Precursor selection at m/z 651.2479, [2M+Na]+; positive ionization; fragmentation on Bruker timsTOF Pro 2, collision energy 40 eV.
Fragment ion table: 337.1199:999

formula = C14H22N2O4S
smiles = CNS(=O)(=O)c1ccc(CCC(=O)NCC(C)CO)cc1
name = N-(3-hydroxy-2-methylpropyl)-3-[4-(methylsulfamoyl)phenyl]propanamide
